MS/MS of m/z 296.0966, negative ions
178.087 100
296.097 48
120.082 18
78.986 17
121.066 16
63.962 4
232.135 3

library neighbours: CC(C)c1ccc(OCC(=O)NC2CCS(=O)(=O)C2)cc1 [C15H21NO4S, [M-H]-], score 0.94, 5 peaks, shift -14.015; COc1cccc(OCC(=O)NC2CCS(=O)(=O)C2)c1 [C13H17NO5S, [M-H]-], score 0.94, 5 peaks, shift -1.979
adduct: [M-H]-
formula: C14H19NO4S
rdbe: 6
smiles: Cc1ccc(OCC(=O)NC2CCS(=O)(=O)C2)c(C)c1
instrument: Bruker timsTOF Pro 2
collision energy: 20 eV
ccs: 172.4
